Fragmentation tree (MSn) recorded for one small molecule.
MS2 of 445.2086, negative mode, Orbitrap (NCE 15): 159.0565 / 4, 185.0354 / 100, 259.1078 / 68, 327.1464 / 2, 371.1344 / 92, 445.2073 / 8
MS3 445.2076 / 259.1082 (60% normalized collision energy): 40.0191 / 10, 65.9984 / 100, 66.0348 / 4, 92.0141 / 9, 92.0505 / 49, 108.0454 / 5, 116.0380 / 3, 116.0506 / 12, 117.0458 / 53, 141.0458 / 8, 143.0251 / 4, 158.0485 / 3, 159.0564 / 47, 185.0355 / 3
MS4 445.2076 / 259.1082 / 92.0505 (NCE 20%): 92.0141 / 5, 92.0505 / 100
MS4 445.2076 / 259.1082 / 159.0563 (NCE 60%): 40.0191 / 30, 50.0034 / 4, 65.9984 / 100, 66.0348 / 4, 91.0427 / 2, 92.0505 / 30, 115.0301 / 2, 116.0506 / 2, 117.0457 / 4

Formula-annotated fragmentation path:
C22H29N4O6-, minus C8H14N2O3 gives C14H15N2O3-, minus C8H9NO3 gives C6H6N-
C22H29N4O6-, minus C8H14N2O3 gives C14H15N2O3-, minus C5H8O2 gives C9H7N2O-
adduct	[M-H]-
formula	C22H30N4O6
smiles	CC(C)(C)OC(=O)Nc1ccc(-c2cc(C(=O)NCCCCCCC(=O)NO)no2)cc1
